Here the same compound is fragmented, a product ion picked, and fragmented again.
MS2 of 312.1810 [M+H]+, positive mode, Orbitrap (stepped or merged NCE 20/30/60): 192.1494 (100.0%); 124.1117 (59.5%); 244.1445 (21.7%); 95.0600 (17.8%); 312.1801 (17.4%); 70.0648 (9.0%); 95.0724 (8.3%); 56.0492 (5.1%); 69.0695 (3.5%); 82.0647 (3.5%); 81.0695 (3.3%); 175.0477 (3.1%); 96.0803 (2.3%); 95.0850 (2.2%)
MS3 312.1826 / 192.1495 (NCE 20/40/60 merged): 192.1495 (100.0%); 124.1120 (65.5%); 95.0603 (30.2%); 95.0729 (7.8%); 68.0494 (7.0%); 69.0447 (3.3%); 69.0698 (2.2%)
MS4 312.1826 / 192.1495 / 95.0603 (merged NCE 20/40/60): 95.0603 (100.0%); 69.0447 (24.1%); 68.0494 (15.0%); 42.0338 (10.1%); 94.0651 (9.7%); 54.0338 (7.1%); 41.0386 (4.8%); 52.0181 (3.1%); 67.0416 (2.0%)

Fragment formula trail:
C17H22N5O+, minus C6H4N2O gives C11H18N3+, minus C6H11N gives C5H7N2+
Formula: C17H21N5O
Smiles: N#Cc1ccnc(OCC2CCN(CCn3cccn3)CC2)c1
